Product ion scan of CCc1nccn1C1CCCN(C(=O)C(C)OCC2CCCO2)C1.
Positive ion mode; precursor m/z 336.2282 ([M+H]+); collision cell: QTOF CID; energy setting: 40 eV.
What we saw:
- [84.081,100.0%] C5H10N+
- [85.065,65.4%] C5H9O+
- [67.054,8.5%] C5H7+
- [129.092,6.5%] C7H13O2+
- [97.076,4.9%] C5H9N2+
- [156.102,2.9%] C8H14NO2+
- [110.096,2.7%] C7H12N+
- [240.159,2.4%] C13H22NO3+
- [101.059,2.4%] C5H9O2+
